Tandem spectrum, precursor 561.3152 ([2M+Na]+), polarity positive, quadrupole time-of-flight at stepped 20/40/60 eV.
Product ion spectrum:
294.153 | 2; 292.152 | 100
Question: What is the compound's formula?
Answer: C14H23NO4
